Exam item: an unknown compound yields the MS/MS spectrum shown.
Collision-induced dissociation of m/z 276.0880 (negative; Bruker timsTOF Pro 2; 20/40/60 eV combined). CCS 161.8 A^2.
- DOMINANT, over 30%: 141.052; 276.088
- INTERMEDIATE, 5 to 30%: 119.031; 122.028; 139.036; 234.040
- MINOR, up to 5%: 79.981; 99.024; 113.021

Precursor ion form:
[M-H]-
Neutral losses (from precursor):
C3H6 (propene) to 234.040
Molecular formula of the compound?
C12H17F2NO2S
Resolved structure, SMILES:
CCCS(=O)(=O)NCC(C)c1ccc(F)c(F)c1
Structure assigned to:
N-[2-(3,4-difluorophenyl)propyl]propane-1-sulfonamide
